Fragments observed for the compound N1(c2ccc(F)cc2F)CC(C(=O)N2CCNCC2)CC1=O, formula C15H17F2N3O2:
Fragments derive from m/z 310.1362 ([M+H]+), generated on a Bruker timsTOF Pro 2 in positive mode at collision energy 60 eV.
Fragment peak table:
{"peaks": [[70.0651, 3], [74.0158, 5], [75.0231, 14], [85.0756, 3], [87.0920, 23], [95.0294, 70], [98.0607, 3], [102.0340, 7], [113.0200, 7], [113.0707, 5], [114.0275, 17], [115.0354, 8], [120.0249, 6], [122.0400, 10], [127.0341, 3], [140.0312, 31], [141.1018, 3], [142.0467, 100], [148.0559, 3], [153.0387, 3]]}
Ion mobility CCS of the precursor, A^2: 169.1
